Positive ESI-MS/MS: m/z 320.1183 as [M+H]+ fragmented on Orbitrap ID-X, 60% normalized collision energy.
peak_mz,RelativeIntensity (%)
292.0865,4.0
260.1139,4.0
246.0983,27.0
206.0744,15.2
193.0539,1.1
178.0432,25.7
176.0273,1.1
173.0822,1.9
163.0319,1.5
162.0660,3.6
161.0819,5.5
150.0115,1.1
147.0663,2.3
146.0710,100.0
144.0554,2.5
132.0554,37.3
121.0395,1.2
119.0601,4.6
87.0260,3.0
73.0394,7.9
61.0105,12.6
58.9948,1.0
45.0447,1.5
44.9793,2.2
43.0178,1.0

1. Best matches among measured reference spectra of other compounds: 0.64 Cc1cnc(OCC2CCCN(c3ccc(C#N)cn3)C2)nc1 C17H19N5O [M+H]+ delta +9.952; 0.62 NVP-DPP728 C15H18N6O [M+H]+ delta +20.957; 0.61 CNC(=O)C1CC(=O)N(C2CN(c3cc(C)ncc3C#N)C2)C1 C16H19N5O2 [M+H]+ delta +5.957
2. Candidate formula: C14H17N5O2S
3. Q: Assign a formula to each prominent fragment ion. 246.0983 C11H12N5O2+, 132.0554 C7H6N3+, 61.0105 C2H5S+
4. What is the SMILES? CC(=O)NCc1nc(-c2ccc(N3CCSCC3)nc2)no1
5. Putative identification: N-({3-[6-(THIOMORPHOLIN-4-YL)PYRIDIN-3-YL]-1,2,4-OXADIAZOL-5-YL}METHYL)ACETAMIDE
